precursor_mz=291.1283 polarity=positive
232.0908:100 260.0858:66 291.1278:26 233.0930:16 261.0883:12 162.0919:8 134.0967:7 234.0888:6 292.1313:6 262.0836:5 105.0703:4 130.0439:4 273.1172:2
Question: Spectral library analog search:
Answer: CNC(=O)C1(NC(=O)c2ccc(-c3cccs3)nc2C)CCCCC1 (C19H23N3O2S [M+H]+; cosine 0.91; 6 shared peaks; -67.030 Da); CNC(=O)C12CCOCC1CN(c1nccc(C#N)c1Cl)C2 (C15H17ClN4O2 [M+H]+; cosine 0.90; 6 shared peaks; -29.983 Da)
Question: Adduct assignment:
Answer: [M+H]+
Question: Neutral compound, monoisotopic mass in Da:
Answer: 290.1201
Question: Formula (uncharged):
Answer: C14H18N4OS
Question: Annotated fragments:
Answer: 260.0858 C13H14N3OS+, 232.0908 C12H14N3S+, 162.0919 C10H12NO+, 134.0967 C9H12N+, 130.0439 C4H8N3S+, 105.0703 C8H9+
Question: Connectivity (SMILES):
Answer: CCc1nnc(SC(Cc2ccccc2)C(=O)NC)[nH]1
Question: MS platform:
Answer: Bruker timsTOF Pro 2
Question: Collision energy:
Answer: 20 eV
Question: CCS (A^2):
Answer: 165.7
